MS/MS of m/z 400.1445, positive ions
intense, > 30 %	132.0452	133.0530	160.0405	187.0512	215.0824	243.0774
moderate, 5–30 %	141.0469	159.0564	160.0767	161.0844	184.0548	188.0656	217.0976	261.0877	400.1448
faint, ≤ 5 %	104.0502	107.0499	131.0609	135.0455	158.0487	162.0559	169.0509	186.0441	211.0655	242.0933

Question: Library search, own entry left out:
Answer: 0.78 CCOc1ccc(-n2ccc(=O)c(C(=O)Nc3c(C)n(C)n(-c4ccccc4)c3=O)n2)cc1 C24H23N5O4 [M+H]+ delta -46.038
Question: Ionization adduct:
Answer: [M+H]+
Question: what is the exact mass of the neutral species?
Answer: 399.1365
Question: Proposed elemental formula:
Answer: C19H21N5O3S
Question: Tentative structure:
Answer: O=C(Nc1nnc(CC(C)C)s1)c1nn(-c2ccc(OCC)cc2)ccc1=O
Question: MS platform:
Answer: Bruker timsTOF Pro 2
Question: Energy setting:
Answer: 40 eV
Question: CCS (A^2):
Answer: 204.5
